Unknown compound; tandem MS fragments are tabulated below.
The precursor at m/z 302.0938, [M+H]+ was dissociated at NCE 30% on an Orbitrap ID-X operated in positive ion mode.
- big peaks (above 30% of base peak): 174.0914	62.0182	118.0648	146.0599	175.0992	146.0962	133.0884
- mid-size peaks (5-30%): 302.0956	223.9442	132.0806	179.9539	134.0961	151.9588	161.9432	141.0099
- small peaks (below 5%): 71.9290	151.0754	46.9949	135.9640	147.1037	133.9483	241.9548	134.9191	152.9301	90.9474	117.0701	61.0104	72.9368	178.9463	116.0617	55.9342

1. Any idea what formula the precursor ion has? C17H17ClNO2+
2. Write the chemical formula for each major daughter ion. 175.0992 C11H13NO+, 174.0914 C11H12NO+, 146.0962 C10H12N+, 146.0599 C9H8NO+, 134.0961 C9H12N+, 133.0884 C9H11N+, 132.0806 C9H10N+, 118.0648 C8H8N+
3. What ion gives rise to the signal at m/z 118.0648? C8H8N+
4. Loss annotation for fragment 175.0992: C6H4ClO
5. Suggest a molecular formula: C17H16ClNO2
6. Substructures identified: amide; benzene ring; aryl chloride
7. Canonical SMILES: C1CCc2ccccc2N1C(=O)COc1ccccc1Cl
